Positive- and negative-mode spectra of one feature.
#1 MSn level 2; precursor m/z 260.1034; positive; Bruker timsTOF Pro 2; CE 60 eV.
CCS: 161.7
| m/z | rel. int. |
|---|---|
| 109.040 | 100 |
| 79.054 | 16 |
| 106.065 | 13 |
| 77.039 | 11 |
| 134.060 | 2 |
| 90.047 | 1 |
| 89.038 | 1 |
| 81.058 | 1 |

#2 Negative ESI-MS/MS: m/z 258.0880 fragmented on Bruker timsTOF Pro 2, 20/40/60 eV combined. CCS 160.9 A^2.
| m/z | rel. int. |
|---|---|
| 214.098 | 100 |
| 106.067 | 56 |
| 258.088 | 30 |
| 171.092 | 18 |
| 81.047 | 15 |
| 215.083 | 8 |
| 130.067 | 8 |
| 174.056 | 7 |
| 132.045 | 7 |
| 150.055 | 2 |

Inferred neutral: 259.0961 from 260.1034 as [M+H]+, 259.0953 from 258.0880 as [M-H]-
- Elemental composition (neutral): C13H13N3O3
- Which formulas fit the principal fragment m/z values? from the [M-H]- precursor, 214.098 C12H12N3O-; 132.045 C8H6NO-; 106.067 C7H8N-; 81.047 C4H5N2-
- Elucidated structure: Cc1cc(C(=O)Nc2ccc(C(=O)O)c(C)c2)n[nH]1
